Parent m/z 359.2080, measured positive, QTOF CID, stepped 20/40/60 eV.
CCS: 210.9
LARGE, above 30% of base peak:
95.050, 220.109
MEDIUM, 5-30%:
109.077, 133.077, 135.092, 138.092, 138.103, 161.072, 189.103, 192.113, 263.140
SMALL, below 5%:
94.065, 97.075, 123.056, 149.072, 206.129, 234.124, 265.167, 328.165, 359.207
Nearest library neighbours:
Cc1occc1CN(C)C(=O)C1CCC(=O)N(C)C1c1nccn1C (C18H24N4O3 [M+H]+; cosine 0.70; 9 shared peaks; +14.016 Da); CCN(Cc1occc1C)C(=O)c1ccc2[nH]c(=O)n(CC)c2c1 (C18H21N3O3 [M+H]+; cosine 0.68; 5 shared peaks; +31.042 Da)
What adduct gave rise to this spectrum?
[M+H]+
Which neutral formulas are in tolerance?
C10H28FN8O3P (+0.3 ppm), C19H26N4O3 (+0.7 ppm), C13H32Cl2N6O (-2.1 ppm), C11H31ClN8OS (-6.4 ppm), C17H33F3S2 (+8.8 ppm); 44 CHNOPSFCl formulas within 10 ppm
MolecularFormula:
C19H26N4O3
Proposed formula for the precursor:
C19H27N4O3+
Assigned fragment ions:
220.109 C11H14N3O2+; 192.113 C10H14N3O+; 189.103 C11H13N2O+; 138.103 C7H12N3+; 95.050 C6H7O+
Present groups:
amide, lactam, furan, pyrazole
Proposed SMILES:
CCN(Cc1occc1C)C(=O)C1CC(=O)N(C)C1c1cnn(C)c1C
